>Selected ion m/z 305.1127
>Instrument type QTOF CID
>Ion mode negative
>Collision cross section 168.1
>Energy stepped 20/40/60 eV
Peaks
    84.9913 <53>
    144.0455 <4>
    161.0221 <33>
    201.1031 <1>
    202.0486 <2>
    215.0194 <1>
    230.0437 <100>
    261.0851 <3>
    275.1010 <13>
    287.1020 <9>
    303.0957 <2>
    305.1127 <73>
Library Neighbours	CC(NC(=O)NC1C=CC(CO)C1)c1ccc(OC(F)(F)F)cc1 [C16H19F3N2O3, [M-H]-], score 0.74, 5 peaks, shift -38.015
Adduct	[M-H]-
Formula	C13H17F3N2O3
Smiles	CC(NC(=O)N(C)CCO)c1ccc(OC(F)(F)F)cc1
